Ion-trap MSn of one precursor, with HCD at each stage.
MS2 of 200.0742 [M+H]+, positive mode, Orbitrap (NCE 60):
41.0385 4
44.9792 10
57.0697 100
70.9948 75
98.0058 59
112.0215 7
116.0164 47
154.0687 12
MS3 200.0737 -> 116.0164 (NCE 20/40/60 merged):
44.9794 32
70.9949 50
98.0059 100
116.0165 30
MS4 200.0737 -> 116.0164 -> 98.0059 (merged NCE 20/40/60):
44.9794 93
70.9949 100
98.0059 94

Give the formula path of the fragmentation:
C9H14NO2S+ -(C5H8O)-> C4H6NOS+ -(H2O)-> C4H4NS+
1. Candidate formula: C9H13NO2S
2. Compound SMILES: CC(C)(C)c1nc(CC(=O)O)cs1
3. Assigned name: 2-(2-tert-butyl-1,3-thiazol-4-yl)acetic acid
